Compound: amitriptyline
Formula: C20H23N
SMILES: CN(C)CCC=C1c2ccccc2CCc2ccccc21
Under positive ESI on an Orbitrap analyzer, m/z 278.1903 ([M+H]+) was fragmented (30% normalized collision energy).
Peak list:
(233.1332, 1000) (91.0540, 958) (105.0697, 841)
(117.0697, 769) (278.1914, 518) (191.0857, 398)
(84.0806, 271) (218.1097, 220)
